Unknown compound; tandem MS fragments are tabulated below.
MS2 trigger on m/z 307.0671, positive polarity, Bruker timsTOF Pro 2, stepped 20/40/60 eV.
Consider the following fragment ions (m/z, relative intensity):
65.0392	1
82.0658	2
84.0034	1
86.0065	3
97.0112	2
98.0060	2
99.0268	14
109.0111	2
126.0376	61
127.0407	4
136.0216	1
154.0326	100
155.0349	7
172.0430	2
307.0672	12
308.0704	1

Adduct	[M+H-CH3OH]+
Precursor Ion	C15H16ClN2OS+
Formula	C16H19ClN2O2S
Smiles	COC(CNC(=O)c1ncsc1C(C)C)c1ccc(Cl)cc1
